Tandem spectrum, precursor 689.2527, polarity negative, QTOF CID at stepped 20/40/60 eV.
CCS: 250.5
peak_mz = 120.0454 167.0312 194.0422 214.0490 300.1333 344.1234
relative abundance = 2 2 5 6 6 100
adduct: [2M-H]-
formula: C15H18F3N3O3
groups: carboxylic acid, amide, secondary amine, tertiary amine, benzene ring, piperazine, trifluoromethyl
smiles: O=C(O)c1ccc(C(=O)NCC(N2CCNCC2)C(F)(F)F)cc1
